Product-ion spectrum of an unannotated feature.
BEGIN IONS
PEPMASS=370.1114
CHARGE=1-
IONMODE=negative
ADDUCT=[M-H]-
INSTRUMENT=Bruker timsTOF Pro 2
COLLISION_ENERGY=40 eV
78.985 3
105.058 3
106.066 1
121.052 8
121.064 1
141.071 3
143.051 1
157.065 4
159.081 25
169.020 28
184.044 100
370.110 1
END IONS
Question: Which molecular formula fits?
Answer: C20H21NO4S
Question: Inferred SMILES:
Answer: Cc1ccc(S(C)(=O)=O)c(NC(=O)C2CC23CCOc2ccccc23)c1
